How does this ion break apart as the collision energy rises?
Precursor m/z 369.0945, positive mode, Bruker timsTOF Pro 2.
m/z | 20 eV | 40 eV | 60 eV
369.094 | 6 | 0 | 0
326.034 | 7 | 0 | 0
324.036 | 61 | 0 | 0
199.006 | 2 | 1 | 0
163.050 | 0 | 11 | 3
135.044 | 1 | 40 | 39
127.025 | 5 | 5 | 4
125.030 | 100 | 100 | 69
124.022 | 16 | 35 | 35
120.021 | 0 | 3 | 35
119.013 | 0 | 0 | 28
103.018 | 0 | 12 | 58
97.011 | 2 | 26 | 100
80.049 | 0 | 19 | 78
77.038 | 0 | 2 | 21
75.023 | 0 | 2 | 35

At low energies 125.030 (C6H7NS+) dominates the spectrum; 97.011 (C5H5S+) does so at high energies.
Adduct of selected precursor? [M+H]+
Fragment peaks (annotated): 324.036 C14H14NO4S2+, 135.044 C8H7O2+, 125.030 C6H7NS+, 124.022 C6H6NS+, 120.021 C7H4O2+, 119.013 C7H3O2+, 103.018 C7H3O+, 97.011 C5H5S+
Formula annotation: C16H20N2O4S2
Best-matching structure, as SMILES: COC(=O)c1ccc(S(=O)(=O)NCC(c2cccs2)N(C)C)cc1
What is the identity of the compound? methyl 4-{[2-(dimethylamino)-2-(thiophen-2-yl)ethyl]sulfamoyl}benzoate
